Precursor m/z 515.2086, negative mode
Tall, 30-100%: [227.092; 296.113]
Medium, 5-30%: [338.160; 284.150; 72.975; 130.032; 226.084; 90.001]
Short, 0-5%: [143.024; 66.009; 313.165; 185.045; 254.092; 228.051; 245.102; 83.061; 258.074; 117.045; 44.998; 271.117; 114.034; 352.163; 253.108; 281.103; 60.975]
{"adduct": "[M+HCOO]-", "formula": "C23H30N6O3S", "smiles": "CCCn1c(=O)c2ccc(C(=O)NC3CCCC3)cc2n2c(SCC(=O)NC(C)C)nnc12", "instrument": "Orbitrap ID-X", "collision_energy": "NCE 60%"}
